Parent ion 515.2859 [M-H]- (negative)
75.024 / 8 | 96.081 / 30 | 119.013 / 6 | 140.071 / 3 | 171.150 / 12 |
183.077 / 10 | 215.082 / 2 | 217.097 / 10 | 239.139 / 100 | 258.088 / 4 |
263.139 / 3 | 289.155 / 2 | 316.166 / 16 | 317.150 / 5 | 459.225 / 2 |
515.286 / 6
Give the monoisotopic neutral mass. 516.2948
Which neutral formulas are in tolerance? C28H41FN4O2S (-0.5 ppm), C27H48O5S2 (-2.2 ppm), C23H50ClN2O4PS (+2.8 ppm), C27H40N4O6 (-3.1 ppm), C22H43F3N4O4S (-4.9 ppm); 88 CHNOPSFCl formulas within 5 ppm
State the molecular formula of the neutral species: C27H40N4O6
Can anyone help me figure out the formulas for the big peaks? 316.166 C17H22N3O3-, 239.139 C12H19N2O3-, 96.081 C6H10N-
Elucidated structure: CCCCN1C(=O)C(=CC=CC2C(=O)N(CCCC)C(=O)N(CCCC)C2=O)C(=O)N(CCCC)C1=O
Proposed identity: DiBAC4(3)
Instrument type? Orbitrap ID-X
Which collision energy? 60% (normalized)
